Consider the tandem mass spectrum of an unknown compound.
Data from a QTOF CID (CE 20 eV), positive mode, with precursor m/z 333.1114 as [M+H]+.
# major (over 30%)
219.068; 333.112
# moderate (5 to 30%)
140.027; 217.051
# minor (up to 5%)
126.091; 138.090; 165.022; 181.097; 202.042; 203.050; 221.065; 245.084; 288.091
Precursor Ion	C16H18ClN4O2+
Fragments	288.091 C15H15ClN3O+, 245.084 C14H14ClN2+, 219.068 C12H12ClN2+, 140.027 C7H7ClN+
Neutral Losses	CH3NO (formamide (or NH3 + CO)) to 288.091
Formula	C16H17ClN4O2
Rdbe	10
Groups	imide, aniline nitrogen, nitrile, urea, benzene ring, piperidine, aryl chloride
Name	3-chloro-2-[4-(4-methyl-2,5-dioxoimidazolidin-4-yl)piperidin-1-yl]benzonitrile
Smiles	CC1(C2CCN(c3c(Cl)cccc3C#N)CC2)NC(=O)NC1=O
